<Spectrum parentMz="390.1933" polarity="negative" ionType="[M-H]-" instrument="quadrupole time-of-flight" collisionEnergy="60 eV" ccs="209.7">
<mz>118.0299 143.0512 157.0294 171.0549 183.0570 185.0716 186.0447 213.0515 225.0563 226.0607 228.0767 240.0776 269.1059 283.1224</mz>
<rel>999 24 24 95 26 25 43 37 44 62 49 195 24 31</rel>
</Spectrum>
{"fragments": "240.0776 C13H10N3O2-, 228.0767 C12H10N3O2-, 226.0607 C12H8N3O2-, 213.0515 C11H7N3O2-, 171.0549 C10H7N2O-", "formula": "C22H25N5O2", "groups": "amide; methoxy; tertiary amine; benzene ring; pyridine; piperazine; pyrazole", "smiles": "COc1ccccc1-c1cc(C(=O)N2CCN(C(C)c3ccccn3)CC2)[nH]n1"}
